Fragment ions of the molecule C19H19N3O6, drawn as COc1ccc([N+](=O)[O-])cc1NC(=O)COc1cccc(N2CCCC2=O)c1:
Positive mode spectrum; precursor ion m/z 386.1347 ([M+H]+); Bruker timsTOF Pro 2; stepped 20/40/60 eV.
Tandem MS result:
69.0338 15 C4H5O+
122.0608 55 C7H8NO+
162.0921 41 C10H12NO+
178.0870 84 C10H12NO2+
190.0869 56 C11H12NO2+
218.0815 35 C12H12NO3+
386.1354 100 C19H20N3O6+
